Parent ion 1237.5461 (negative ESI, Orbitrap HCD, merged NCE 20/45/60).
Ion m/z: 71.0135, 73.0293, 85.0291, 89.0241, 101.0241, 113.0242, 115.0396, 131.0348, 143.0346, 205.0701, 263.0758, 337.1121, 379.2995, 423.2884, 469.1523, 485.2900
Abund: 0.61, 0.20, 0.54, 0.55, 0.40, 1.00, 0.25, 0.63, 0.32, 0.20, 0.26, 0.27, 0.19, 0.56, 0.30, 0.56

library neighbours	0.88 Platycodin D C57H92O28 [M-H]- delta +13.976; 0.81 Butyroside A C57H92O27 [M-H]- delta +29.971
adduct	[M-H]-
formula	C57H90O29
class	Prenol lipids / Terpene glycosides
np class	Terpenoids > Triterpenoids > Oleanane triterpenoids
smiles	CC1OC(OC2C(OC(=O)C34CCC(C)(C)CC3C3=CCC5C6(C)CC(O)C(OC7OC(CO)C(O)C(O)C7O)C(CO)(C(=O)O)C6CCC5(C)C3(C)CC4O)OCC(O)C2O)C(O)C(O)C1OC1OCC(O)C(OC2OCC(O)(CO)C2O)C1O
name	Platyconic acid A
main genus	Platycodon
